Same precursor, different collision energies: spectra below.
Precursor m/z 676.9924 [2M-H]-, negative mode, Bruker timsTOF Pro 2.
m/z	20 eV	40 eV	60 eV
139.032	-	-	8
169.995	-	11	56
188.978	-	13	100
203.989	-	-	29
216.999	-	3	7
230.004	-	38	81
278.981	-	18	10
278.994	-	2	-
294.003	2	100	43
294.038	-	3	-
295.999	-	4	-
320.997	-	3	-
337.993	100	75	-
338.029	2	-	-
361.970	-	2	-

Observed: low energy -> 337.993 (C11H13ClNO5S2-) base peak; high energy -> 188.978 (C7H6ClO2S-) base peak.
fragments	337.993 C11H13ClNO5S2-, 294.003 C10H13ClNO3S2-, 230.004 C9H9ClNO2S-, 203.989 C7H7ClNO2S-, 188.978 C7H6ClO2S-, 169.995 C3H8NO3S2-
formula	C11H14ClNO5S2
smiles	Cc1c(C(=O)O)cc(Cl)cc1S(=O)(=O)NCC[S+](C)[O-]
